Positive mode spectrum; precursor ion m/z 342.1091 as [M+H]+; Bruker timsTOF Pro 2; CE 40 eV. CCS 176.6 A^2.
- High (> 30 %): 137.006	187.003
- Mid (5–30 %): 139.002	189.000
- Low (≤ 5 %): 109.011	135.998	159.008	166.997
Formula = C15H17F2N3O2S
Smiles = CN1C(=O)NC2CN(C(=O)c3ccc(SC(F)F)cc3)CCC21
